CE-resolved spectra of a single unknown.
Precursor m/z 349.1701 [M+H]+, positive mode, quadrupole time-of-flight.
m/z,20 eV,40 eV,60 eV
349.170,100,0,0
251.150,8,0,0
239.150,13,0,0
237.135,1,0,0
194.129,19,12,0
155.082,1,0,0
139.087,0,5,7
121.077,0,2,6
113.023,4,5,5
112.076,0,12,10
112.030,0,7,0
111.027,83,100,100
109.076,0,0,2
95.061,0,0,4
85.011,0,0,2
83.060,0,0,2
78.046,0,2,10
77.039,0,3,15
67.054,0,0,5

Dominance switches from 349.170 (C17H25N4O2S+) to 111.027 (C6H7S+) across the collision energy range.
Key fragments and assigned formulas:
239.150 C11H19N4O2+; 194.129 C10H16N3O+; 112.076 C6H10NO+; 111.027 C6H7S+
Which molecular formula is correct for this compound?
C17H24N4O2S
Structure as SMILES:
Cc1cnn(CC2CN(CC(=O)NCc3ccc(C)s3)CCO2)c1
